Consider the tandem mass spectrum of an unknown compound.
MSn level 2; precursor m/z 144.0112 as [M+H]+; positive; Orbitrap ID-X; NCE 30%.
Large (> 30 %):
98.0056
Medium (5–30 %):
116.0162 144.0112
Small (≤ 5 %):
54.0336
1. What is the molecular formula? C5H5NO2S
2. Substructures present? carboxylic acid, thiazole
3. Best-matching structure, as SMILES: O=C(O)Cc1nccs1
